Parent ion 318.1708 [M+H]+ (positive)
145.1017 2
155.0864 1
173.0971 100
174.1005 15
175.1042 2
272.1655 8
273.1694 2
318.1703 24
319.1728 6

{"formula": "C18H23NO4", "smiles": "CC1(C(=O)O)CN(C(=O)c2cccc3c2CCCCC3)CCO1", "name": "2-methyl-4-{6,7,8,9-tetrahydro-5H-benzo[7]annulene-1-carbonyl}morpholine-2-carboxylic acid", "instrument": "Bruker timsTOF Pro 2", "collision_energy": "20 eV", "ccs": "172.3"}
